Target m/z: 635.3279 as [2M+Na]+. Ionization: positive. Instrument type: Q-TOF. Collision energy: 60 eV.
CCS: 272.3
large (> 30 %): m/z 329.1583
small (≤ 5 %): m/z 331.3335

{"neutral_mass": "306.1692", "formula": "C15H22N4O3"}
